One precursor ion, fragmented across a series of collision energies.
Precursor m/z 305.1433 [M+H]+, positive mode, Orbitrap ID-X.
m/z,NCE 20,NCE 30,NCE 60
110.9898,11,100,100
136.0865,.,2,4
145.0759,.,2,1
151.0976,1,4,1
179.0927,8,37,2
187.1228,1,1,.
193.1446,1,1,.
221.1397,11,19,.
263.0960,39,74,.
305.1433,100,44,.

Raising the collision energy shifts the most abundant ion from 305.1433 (C15H21N4OS+) to 110.9898 (C5H3OS+).
What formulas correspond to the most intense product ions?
263.0960 C12H15N4OS+; 221.1397 C11H17N4O+; 179.0927 C8H11N4O+; 110.9898 C5H3OS+
Molecular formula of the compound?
C15H20N4OS
What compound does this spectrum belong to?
4-[4-(PROPAN-2-YL)-4H-1,2,4-TRIAZOL-3-YL]-1-(THIOPHENE-2-CARBONYL)PIPERIDINE
Propose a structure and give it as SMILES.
CC(C)n1cnnc1C1CCN(C(=O)c2cccs2)CC1
